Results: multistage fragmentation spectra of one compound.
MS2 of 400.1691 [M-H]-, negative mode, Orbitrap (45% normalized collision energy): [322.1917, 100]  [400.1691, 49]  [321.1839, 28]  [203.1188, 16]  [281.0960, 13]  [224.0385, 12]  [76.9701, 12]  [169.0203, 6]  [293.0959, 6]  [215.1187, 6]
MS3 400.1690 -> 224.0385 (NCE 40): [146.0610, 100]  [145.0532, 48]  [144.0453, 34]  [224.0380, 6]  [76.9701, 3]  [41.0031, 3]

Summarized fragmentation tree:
C21H26N3O3S- -(C11H16N2)-> C10H10NO3S-
FORMULA: C21H27N3O3S
CLASS: Organic oxygen compounds > Organooxygen compounds > Carbonyl compounds
SMILES: Cc1cccc(CCN2CCC(C(=O)c3ccc(NS(C)(=O)=O)cc3)CC2)n1
